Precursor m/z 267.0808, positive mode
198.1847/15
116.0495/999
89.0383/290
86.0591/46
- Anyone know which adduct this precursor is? [M+H]+
- Deduce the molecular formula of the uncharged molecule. C12H14N2O3S
- Formula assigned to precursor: C12H15N2O3S+
- Major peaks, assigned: 116.0495 C8H6N+, 89.0383 C7H5+, 86.0591 C4H8NO+
- Top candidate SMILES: N#Cc1ccccc1CS(=O)(=O)N1CCOCC1
- Instrument: Bruker timsTOF Pro 2
- Energy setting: 40 eV
- CCS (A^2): 150.0
